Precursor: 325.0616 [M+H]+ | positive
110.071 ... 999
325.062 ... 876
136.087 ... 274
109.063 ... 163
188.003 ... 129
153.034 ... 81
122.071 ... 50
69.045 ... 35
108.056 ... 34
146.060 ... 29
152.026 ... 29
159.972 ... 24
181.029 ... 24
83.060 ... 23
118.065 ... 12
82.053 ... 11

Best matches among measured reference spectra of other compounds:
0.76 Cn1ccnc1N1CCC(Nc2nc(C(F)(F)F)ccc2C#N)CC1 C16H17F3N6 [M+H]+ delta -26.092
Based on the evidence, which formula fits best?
C14H14Cl2N4O
Can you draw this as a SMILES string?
CC(C(=O)Nc1cc(Cl)ccc1Cl)N1CCn2ccnc21
Instrument:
Orbitrap ID-X
CE:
stepped or merged NCE 20/45/60
